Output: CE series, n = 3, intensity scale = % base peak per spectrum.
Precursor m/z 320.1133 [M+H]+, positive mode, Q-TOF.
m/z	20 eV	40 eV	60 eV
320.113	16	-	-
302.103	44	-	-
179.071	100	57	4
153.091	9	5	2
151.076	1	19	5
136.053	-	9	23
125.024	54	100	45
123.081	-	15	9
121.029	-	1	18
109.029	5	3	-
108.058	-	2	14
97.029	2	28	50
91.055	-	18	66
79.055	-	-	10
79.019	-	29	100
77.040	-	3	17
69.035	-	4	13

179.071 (C10H11O3+) is most intense at low collision energy but is overtaken by 79.019 (C5H3O+) at high collision energy.
{"formula": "C16H17NO6", "smiles": "COc1cc(C(=O)NCc2ccc(C(=O)O)o2)cc(OC)c1C", "name": "5-{[(3,5-dimethoxy-4-methylphenyl)formamido]methyl}furan-2-carboxylic acid"}
